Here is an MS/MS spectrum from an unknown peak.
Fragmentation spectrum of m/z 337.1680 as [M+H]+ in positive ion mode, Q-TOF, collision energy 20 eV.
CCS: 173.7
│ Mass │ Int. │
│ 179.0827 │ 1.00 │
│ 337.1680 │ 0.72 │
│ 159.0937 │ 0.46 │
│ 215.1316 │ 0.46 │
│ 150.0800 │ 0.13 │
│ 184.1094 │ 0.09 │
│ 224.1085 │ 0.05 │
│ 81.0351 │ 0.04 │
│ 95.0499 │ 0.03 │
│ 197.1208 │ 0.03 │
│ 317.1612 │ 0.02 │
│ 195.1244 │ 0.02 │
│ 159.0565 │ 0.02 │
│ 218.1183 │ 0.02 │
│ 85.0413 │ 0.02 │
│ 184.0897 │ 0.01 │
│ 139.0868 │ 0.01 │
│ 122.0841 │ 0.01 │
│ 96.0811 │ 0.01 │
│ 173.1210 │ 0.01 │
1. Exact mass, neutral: 336.1598
2. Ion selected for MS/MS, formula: C16H22FN4O3+
3. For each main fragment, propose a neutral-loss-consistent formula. 224.1085 C12H15FNO2+, 215.1316 C9H16FN4O+, 159.0937 C7H12FN2O+
4. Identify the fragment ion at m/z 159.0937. C7H12FN2O+
5. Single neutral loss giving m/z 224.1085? C4H7N3O
6. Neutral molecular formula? C16H21FN4O3
7. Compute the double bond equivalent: 8
8. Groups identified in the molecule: amide, pyrrolidine, furan
9. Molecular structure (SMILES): Cc1nnc(N2CC(F)CC2CN(C)C(=O)CCc2ccco2)o1
